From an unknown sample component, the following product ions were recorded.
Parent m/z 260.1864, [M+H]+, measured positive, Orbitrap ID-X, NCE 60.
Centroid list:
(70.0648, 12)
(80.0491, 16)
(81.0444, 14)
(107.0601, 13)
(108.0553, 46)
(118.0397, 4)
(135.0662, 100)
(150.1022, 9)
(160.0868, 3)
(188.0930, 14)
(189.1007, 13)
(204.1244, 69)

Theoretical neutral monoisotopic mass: 259.1797
Formula, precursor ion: C14H22N5+
List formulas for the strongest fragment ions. 204.1244 C10H14N5+; 188.0930 C9H10N5+; 81.0444 C4H5N2+
Which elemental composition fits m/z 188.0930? C9H10N5+
Which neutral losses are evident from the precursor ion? C4H8 (butene) to 204.1244
What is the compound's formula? C14H21N5
Equivalents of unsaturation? 7
Which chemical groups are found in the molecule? aniline nitrogen, pyrazole, pyrimidine
In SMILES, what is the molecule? CC(C)c1nccc(Nc2cnn(C(C)(C)C)c2)n1
